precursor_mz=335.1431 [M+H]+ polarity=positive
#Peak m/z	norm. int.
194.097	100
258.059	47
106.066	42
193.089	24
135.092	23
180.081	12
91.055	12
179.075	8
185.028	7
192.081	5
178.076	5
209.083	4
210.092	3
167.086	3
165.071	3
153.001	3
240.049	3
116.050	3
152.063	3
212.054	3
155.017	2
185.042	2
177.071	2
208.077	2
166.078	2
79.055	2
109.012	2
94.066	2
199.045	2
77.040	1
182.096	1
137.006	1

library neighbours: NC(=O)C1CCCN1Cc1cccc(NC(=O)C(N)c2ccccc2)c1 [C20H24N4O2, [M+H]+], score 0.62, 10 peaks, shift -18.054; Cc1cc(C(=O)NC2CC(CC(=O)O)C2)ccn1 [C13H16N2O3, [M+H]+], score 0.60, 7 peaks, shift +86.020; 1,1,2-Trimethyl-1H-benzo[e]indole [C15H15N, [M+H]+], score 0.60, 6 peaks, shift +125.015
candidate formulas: C17H22N2O3S (+2.1 ppm), C19H20F2O3 (-6.7 ppm), C14H26N2O3S2 (-8.0 ppm), C12H20F2N6OS (-8.7 ppm), C13H24ClN4O2P (+9.8 ppm); 63 CHNOPSFCl formulas within 10 ppm
formula: C17H22N2O3S
diagnostic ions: 91.055 = benzyl/tropylium
groups: methoxy; tertiary amine; aniline nitrogen; sulfonamide; benzene ring
smiles: c1(CN(C)C)ccccc1NS(=O)(=O)c1ccccc1COC
instrument: Bruker timsTOF Pro 2
collision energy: 40 eV
ccs: 170.6
